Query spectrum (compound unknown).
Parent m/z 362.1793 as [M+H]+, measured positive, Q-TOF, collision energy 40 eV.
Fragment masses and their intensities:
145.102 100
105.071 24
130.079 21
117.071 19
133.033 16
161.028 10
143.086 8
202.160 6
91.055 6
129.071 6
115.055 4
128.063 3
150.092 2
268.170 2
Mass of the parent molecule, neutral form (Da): 361.1712
Fragmentation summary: 145.102 C11H13+; 133.033 C5H9O2S+; 130.079 C10H10+; 117.071 C9H9+; 105.071 C8H9+
Diagnostic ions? 91.055 = benzyl/tropylium
Based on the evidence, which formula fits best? C20H27NO3S
Best-matching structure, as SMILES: Cc1ccccc1C1CC(N(C(=O)CC2CCS(=O)(=O)C2)C2CC2)C1
